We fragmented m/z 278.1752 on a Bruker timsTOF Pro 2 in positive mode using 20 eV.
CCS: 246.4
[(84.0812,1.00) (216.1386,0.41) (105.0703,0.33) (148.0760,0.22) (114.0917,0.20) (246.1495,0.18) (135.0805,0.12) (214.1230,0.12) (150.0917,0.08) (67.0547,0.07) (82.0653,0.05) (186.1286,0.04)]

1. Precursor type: [M+H]+
2. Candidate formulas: C16H23NO3 (+0.5 ppm), C14H25F2NS (+1.2 ppm), C11H24ClN5O (+3.6 ppm), C13H24FNO4 (-3.7 ppm); 9 CHNOPSFCl formulas within 10 ppm
3. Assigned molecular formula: C16H23NO3
4. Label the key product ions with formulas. 216.1386 C14H18NO+, 105.0703 C8H9+, 84.0812 C5H10N+
5. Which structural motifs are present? amide, methoxy, benzene ring
6. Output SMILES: COCc1cccc(CC(=O)NC2CCC2COC)c1
7. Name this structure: N-[(1R,2S)-2-(methoxymethyl)cyclobutyl]-2-[3-(methoxymethyl)phenyl]acetamide
